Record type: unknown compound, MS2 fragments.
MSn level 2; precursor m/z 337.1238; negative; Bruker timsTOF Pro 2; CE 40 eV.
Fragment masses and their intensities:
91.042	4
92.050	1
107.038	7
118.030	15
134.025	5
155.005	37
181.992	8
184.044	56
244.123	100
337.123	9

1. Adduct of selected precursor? [M-H]-
2. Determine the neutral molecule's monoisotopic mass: 338.1300
3. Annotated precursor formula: C16H21N2O4S-
4. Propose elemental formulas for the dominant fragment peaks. 244.123 C14H16N2O2-; 184.044 C8H10NO2S-; 181.992 C7H4NO3S-; 155.005 C6H5NO2S-; 118.030 C7H4NO-
5. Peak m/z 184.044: C8H10NO2S-
6. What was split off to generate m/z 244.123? C2H5O2S
7. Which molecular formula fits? C16H22N2O4S
8. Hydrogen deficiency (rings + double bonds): 7
9. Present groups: amide, lactam, benzene ring
10. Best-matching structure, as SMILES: CCS(=O)(=O)c1ccc(NC(=O)CN2CCCCCC2=O)cc1
11. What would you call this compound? N-[4-(ethanesulfonyl)phenyl]-2-(2-oxoazepan-1-yl)acetamide
